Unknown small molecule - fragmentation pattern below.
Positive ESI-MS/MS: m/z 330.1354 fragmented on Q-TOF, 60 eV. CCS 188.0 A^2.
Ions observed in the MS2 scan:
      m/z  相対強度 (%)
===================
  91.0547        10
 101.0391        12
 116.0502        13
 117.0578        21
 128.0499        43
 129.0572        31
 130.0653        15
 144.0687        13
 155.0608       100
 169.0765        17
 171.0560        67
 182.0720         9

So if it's [M+H]+, the molecule itself is 330.1354 - 1.0073 = 329.1281 Da.
Candidates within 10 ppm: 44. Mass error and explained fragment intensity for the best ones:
C19H15N5O +1.4 ppm, 100%
C16H16FN5O2 -2.1 ppm, 100%
C17H20N3O2P -3.6 ppm, 100%
C18H20ClN3O -4.2 ppm, 100%
C16H19N5OS -8.8 ppm, 100%
Parsimony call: C19H15N5O (+1.4 ppm, RDBE 15) beats C16H16FN5O2, which covers the fragments equally but needs more heteroatom kinds.
Fragment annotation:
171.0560 C10H7N2O+, loss of C9H9N3
155.0608 C10H7N2+, loss of C9H9N3O
144.0687 C9H8N2+, loss of C10H8N3O
130.0653 C9H8N+, loss of C10H8N4O
129.0572 C9H7N+, loss of C10H9N4O
128.0499 C9H6N+, loss of C10H10N4O
91.0547 C7H7+, loss of C12H9N5O; benzyl/tropylium
Top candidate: 1-benzyl-N-(isoquinolin-5-yl)-1H-1,2,3-triazole-4-carboxamide, C19H15N5O, SMILES O=C(Nc1cccc2cnccc12)c1cn(Cc2ccccc2)nn1
